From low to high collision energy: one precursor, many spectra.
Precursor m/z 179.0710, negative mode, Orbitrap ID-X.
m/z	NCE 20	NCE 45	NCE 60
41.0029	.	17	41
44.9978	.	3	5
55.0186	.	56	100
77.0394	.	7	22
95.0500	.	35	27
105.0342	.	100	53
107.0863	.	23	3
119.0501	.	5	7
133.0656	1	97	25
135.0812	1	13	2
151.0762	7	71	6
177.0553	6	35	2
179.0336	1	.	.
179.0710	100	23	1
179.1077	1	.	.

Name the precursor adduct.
[M-H]-
What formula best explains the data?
C10H12O3
Compound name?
6-ethyl-2,4-dihydroxy-3-methylbenzaldehyde
What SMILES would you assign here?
CCc1cc(O)c(C)c(O)c1C=O
